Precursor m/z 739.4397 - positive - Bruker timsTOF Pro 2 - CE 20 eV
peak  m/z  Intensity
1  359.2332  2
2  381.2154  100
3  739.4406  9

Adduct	[2M+Na]+
Formula	C21H30N2O3
